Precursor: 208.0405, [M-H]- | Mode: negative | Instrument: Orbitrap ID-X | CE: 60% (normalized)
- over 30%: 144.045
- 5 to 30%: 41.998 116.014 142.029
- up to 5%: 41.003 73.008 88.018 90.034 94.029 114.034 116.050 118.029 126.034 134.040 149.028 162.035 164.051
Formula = C10H8FNO3
Smiles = O=C1CCc2cc(C(=O)O)c(F)cc2N1
